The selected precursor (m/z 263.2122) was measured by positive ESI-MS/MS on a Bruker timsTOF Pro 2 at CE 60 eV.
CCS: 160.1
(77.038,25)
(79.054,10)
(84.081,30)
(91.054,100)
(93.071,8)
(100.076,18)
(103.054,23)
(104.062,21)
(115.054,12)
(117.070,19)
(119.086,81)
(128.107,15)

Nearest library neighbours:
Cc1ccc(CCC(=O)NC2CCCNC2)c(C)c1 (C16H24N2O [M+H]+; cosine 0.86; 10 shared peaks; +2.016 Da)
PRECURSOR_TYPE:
[M+H]+
exact_mass_neutral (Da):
262.2045
Formula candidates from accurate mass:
C16H26N2O (+1.6 ppm), C15H31ClO (-5.4 ppm), C9H23FN8 (+7.4 ppm); 5 CHNOPSFCl formulas within 10 ppm
MolecularFormula:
C16H26N2O
Precursor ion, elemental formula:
C16H27N2O+
Which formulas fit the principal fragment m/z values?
119.086 C9H11+, 91.054 C7H7+, 84.081 C5H10N+
Top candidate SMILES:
Cc1ccc(CNC2CCCN(CCO)C2)c(C)c1
